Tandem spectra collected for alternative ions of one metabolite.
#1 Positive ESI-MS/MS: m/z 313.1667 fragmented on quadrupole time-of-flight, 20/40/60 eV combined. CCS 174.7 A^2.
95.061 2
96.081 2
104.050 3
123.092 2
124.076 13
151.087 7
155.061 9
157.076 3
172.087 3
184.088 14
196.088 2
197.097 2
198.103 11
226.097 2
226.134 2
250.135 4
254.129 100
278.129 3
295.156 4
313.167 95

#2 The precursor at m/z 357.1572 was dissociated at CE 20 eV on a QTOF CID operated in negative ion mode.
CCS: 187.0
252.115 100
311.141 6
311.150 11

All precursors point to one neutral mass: 312.1594 from 313.1667 as [M+H]+, 312.1590 from 357.1572 as [M+HCOO]-.
Write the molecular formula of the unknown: C17H20N4O2
Annotate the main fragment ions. from the [M+HCOO]- precursor, 311.150 C17H19N4O2-; 252.115 C15H14N3O-
Annotation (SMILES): NC(=O)CC1(O)CCCN(c2ccnc(-c3ccccc3)n2)C1
